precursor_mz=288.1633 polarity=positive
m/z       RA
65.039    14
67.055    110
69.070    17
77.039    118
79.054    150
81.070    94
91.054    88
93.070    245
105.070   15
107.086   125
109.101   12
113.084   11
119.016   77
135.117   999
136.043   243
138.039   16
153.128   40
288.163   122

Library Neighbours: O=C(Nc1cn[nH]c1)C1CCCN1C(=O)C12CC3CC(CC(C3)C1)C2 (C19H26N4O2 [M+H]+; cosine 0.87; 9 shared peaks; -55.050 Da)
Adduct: [M+H]+
Formula: C14H25NO3S
Fragments: 136.043 C4H10NO2S+, 135.117 C10H15+, 107.086 C8H11+, 93.070 C7H9+, 81.070 C6H9+, 79.054 C6H7+, 77.039 C6H5+, 67.055 C5H7+
Rdbe: 3
Groups: amide; sulfone
Smiles: O=C(CCCC1CCCCC1)NCC1CS(=O)(=O)C1
Name: 4-cyclohexyl-N-[(1,1-dioxo-1lambda6-thietan-3-yl)methyl]butanamide
Instrument: Bruker timsTOF Pro 2
Collision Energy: stepped 20/40/60 eV
Ccs: 175.9
